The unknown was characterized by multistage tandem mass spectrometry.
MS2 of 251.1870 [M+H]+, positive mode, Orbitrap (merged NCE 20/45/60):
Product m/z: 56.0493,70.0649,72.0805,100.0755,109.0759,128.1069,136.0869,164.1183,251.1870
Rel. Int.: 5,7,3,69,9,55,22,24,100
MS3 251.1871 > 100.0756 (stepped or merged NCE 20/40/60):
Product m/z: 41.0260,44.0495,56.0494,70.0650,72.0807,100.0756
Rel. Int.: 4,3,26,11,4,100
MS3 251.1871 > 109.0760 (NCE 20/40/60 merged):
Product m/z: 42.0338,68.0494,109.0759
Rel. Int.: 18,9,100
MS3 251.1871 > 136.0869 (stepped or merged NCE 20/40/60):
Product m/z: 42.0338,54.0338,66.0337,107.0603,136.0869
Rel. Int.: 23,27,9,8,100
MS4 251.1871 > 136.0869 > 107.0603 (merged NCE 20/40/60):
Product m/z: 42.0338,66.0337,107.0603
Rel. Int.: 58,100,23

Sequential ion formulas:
C13H23N4O+ -(C8H13N3)-> C5H10NO+
C13H23N4O+ -(C7H14N2O)-> C6H9N2+
C13H23N4O+ -(C6H13NO)-> C7H10N3+ -(CH3N)-> C6H7N2+
Deduce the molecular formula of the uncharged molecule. C13H22N4O. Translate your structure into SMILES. C(CCN1CCOCC1)Nc1cc(C)nc(C)n1.
